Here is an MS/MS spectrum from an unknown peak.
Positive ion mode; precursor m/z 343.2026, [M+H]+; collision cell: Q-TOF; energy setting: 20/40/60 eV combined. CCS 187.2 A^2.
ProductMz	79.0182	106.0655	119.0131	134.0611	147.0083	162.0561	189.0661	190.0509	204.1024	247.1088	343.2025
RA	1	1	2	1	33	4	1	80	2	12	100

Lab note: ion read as [M+H]+, so M = 343.2026 - 1.0073 = 342.1953 Da.
Candidates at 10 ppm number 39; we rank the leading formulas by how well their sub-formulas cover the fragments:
C13H26N8OS +0.9 ppm, 100%
C20H26N2O3 +2.9 ppm, 100%
C15H27ClN6O +5.4 ppm, 100%
C14H27N6O2P +5.9 ppm, 100%
C18H28F2N2S +3.5 ppm, 92%
Parsimony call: C20H26N2O3 (+2.9 ppm, RDBE 9) beats C13H26N8OS, which covers the fragments equally but needs more heteroatom kinds.
Proposed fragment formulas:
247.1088 C13H15N2O3+, loss of C7H12
190.0509 C10H8NO3+, loss of C10H19N
162.0561 C9H8NO2+, loss of C11H19NO
147.0083 C8H3O3+, loss of C12H24N2
The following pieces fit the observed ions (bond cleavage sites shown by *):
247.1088 *N(CC=C)C(=O)c1ccc2c(c1)C(=O)NCCO2
190.0509 *C(=O)c1ccc2c(c1)C(=O)NCCO2
162.0561 *c1ccc2c(c1)C(=O)NCCO2
Identified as N-(cyclohexylmethyl)-5-oxo-N-(prop-2-en-1-yl)-2,3,4,5-tetrahydro-1,4-benzoxazepine-7-carboxamide (C20H26N2O3); SMILES: C=CCN(CC1CCCCC1)C(=O)c1ccc2c(c1)C(=O)NCCO2
